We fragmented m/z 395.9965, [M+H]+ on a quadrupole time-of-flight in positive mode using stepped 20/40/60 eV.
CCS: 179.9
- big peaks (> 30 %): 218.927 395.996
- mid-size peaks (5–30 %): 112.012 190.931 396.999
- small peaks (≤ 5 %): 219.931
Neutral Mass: 394.9881
Formula: C16H9BrF3N3O
Fragments: 218.927 C7H2BrF2O+, 190.931 C6H2BrF2+
Rdbe: 12
Groups: amide, benzene ring, pyrazole, aryl fluoride, aryl bromide
Smiles: O=C(Nc1cnn(-c2ccccc2F)c1)c1cc(F)c(F)cc1Br
